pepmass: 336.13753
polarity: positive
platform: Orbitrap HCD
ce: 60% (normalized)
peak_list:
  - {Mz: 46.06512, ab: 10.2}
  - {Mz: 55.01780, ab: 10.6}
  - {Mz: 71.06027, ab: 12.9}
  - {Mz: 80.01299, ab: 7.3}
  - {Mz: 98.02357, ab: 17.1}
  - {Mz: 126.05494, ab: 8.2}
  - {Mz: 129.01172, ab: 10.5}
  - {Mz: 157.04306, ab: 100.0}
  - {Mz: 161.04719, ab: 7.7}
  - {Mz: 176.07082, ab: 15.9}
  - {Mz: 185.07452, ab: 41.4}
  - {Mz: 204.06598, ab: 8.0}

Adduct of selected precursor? [M+H]+
What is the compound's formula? C16H21N3O3S
What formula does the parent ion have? C16H22N3O3S+
What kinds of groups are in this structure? amide, lactam, methoxy, thioether, benzene ring
What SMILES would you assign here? CCN=C1SC(C(=O)Nc2ccccc2OC)CC(=O)N1CC
